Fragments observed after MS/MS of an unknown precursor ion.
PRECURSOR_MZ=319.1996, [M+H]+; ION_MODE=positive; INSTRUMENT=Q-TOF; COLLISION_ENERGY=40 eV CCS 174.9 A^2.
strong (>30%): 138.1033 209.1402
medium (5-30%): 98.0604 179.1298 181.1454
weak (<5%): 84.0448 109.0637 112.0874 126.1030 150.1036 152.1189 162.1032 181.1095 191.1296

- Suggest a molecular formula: C14H22N8O
- Which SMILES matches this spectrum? CCCc1n[nH]c(C2CN(Cc3nnnn3C3CC3)CCO2)n1
